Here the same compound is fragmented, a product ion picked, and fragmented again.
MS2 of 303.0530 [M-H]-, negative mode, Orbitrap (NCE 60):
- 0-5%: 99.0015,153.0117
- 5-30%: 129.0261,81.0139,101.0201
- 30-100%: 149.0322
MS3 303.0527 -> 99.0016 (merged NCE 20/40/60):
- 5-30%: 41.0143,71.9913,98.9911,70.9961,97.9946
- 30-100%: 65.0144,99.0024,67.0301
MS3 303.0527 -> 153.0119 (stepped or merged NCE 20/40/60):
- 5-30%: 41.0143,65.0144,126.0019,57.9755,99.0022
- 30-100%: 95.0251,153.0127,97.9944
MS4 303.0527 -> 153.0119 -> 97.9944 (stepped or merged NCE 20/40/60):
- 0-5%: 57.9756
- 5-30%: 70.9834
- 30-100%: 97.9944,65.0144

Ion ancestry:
C11H10F3N4OS- -(C8H7F3N2O)-> C3H3N2S-
C11H10F3N4OS- -(C5H5F3N2)-> C6H5N2OS- -(C3H3O)-> C3H2N2S-
FORMULA: C11H11F3N4OS
SMILES: Cc1cc(C(F)(F)F)nn1CCC(=O)Nc1nccs1
